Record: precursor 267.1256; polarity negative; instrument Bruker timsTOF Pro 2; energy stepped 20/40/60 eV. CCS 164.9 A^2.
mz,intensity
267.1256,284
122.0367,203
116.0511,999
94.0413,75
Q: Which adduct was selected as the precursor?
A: [M-H]-
Q: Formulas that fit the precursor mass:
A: C15H16N4O (+1.7 ppm), C11H24O5S (-5.8 ppm), C14H20O5 (+6.7 ppm), C8H13FN10 (+7.5 ppm); 18 CHNOPSFCl formulas within 10 ppm
Q: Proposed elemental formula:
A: C15H16N4O
Q: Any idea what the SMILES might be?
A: O=C(CCc1nnc[nH]1)N1C2CCC1c1ccccc12
